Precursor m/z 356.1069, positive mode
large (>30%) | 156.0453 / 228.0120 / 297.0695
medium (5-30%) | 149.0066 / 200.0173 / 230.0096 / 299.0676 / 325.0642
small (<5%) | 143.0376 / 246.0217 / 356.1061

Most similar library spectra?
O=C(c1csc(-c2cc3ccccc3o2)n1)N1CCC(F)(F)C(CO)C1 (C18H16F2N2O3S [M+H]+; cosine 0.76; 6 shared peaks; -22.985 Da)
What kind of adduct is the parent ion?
[M+H]+
Formula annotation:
C18H17N3O3S
Top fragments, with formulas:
297.0695 C16H13N2O2S+, 228.0120 C12H6NO2S+, 200.0173 C11H6NOS+
Any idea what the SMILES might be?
CNC(=O)C1CCCN1C(=O)c1csc(-c2cc3ccccc3o2)n1
Instrument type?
Bruker timsTOF Pro 2
Energy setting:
stepped 20/40/60 eV
CCS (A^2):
184.5
